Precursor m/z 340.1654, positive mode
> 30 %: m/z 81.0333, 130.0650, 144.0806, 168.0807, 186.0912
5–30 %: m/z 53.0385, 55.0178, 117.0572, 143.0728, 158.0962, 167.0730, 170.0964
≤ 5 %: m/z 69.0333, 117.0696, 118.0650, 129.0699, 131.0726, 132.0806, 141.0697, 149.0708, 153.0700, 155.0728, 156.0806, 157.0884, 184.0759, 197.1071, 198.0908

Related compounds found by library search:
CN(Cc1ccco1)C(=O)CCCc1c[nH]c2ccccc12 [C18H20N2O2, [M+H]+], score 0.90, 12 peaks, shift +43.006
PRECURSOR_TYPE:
[M+H]+
Formula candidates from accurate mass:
C11H22F5N3O3 (0.0 ppm), C19H21N3O3 (-0.5 ppm), C14H21F4N3O2 (+3.3 ppm); 21 CHNOPSFCl formulas within 5 ppm
Deduce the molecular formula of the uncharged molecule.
C19H21N3O3
Fragment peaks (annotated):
186.0912 C12H12NO+; 130.0650 C9H8N+; 81.0333 C5H5O+
Anything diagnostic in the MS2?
130.0650 = indolylmethyl (quinolinium)
Functional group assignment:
amide, benzene ring, indole, furan
Structure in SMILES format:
O=C(CCCc1c[nH]c2ccccc12)NCC(=O)NCc1ccco1
MS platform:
Orbitrap ID-X
Collision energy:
NCE 60
